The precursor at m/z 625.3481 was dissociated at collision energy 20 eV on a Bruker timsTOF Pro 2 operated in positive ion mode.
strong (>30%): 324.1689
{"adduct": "[2M+Na]+", "neutral_mass": "301.1790", "formula": "C17H23N3O2"}
